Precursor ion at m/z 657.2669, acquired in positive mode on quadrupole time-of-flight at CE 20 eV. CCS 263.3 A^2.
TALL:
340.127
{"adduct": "[2M+Na]+", "formula": "C16H19N3O4", "fragments": "340.127 C16H19N3NaO4+"}
